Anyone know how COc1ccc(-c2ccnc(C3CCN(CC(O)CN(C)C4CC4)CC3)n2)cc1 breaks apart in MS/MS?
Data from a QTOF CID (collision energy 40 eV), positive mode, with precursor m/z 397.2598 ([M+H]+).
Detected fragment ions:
# Big peaks [>30%]
86.0965 239.1187 253.1336 282.1606 326.1872
# Mid-size peaks [5-30%]
84.0808 128.1075 130.1233 225.1027 251.1180 312.1707
# Small peaks [<5%]
70.0652 94.0653 96.0807 187.0874 224.0946 267.1359 280.1446
Collision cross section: 203.7
